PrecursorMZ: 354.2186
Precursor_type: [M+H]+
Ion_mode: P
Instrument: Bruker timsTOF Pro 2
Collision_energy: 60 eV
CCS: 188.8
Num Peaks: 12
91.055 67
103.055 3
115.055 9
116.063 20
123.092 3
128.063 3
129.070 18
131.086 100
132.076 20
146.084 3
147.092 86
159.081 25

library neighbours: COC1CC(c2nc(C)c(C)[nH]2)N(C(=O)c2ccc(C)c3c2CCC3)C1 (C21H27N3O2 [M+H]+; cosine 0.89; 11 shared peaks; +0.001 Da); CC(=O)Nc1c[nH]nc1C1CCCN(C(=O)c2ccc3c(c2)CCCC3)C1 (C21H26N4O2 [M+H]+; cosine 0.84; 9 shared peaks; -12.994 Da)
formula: C21H27N3O2
smiles: COC1CC(c2nc(C)c(C)[nH]2)N(C(=O)c2cccc3c2CCCC3)C1
